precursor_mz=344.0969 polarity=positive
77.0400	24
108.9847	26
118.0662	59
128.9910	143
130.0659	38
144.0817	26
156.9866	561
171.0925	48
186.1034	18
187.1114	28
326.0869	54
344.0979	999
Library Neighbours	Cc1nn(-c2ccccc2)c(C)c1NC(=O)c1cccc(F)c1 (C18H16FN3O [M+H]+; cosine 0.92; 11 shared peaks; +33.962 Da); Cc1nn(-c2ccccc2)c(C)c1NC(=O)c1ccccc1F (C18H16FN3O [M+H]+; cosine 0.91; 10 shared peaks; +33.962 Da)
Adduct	[M+H]+
Neutral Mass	343.0888
Formula	C18H15ClFN3O
Smiles	Cc1nn(-c2ccccc2)c(C)c1NC(=O)c1ccc(Cl)cc1F
Instrument	Bruker timsTOF Pro 2
Collision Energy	stepped 20/40/60 eV
Ccs	184.1
